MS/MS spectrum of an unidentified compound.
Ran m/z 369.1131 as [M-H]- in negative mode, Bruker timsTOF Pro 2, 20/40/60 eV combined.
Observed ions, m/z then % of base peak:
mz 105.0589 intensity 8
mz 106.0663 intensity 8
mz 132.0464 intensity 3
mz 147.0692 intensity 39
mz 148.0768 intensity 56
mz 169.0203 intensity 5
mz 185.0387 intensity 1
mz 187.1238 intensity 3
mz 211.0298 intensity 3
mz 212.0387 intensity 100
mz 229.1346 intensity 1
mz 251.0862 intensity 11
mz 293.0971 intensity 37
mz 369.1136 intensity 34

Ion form [M-H]-; neutral M computed as 369.1131 + 1.0073 = 370.1204.
Note: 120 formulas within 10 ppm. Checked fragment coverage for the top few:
C12H19ClN10S +0.1 ppm, 100%
C14H16F2N6O4 +0.7 ppm, 100%
C16H22N2O6S +1.4 ppm, 99%
C17H18N6O2S -2.2 ppm, 100%
The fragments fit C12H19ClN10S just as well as C16H22N2O6S, but the true formula is C16H22N2O6S (+1.4 ppm, RDBE 7).
Taking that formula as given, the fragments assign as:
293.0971 C14H17N2O3S-, loss of C2H4O3
251.0862 C12H15N2O2S-, loss of C4H6O4
212.0387 C9H10NO3S-, loss of C7H11NO3
148.0768 C9H10NO-, loss of C7H11NO5S
147.0692 C9H9NO-, loss of C7H12NO5S
106.0663 C7H8N-, loss of C9H13NO6S
105.0589 C7H7N-, loss of C9H14NO6S
Fragment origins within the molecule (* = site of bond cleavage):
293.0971 *CC1(*)CCCN1S(=O)(=O)c1ccc(C)c(NC(C)=O)c1
212.0387 *S(=O)(=O)c1ccc(C)c(NC(C)=O)c1
148.0768 *c1ccc(C)c(NC(C)=O)c1
147.0692 *c1ccc(C)c(NC(C)=O)c1
Annotation: COCC1(C(=O)O)CCCN1S(=O)(=O)c1ccc(C)c(NC(C)=O)c1, C16H22N2O6S
